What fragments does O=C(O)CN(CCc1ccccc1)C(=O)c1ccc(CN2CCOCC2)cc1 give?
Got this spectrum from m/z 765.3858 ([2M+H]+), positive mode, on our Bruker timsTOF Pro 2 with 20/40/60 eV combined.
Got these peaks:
<pre>
181.102/11
192.066/4 <C10H10NO3+>
204.102/24 <C12H14NO2+>
209.097/6 <C15H13O+>
296.129/12 <C18H18NO3+>
383.197/100 <C22H27N2O4+>
</pre>
Ion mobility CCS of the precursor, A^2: 276.0
